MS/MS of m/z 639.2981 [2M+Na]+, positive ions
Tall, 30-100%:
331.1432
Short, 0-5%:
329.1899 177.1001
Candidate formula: C16H21FN2O3
Precursor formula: C32H42F2N4NaO6+
Annotate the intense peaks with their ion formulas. 331.1432 C16H21FN2NaO3+
Structure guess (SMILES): COC(=O)C(c1ccc(F)cc1)N1CCCN(C(C)=O)CC1
MS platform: Bruker timsTOF Pro 2
CE: 20/40/60 eV combined
CCS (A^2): 240.0
